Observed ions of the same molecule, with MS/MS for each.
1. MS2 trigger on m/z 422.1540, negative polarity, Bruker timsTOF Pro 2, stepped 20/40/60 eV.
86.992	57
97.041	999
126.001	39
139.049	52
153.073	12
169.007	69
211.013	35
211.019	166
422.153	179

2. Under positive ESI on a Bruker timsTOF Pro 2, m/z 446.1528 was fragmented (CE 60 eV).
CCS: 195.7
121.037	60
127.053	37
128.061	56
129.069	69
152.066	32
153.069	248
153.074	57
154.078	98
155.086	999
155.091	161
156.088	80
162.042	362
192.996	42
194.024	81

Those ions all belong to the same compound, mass 423.1613 from 422.1540 as [M-H]-, 423.1636 from 446.1528 as [M+Na]+.
FORMULA: C23H25N3O3S
FRAGMENTS: from the [M+Na]+ precursor, 194.024 C7H9NNaO2S+, 155.086 C12H11+, 129.069 C10H9+, 128.061 C10H8+, 121.037 C4H6N2NaO+
SMILES: Cc1cc(NC(=O)CSCC(=O)N(C2CC2)C(C)c2cccc3ccccc23)no1
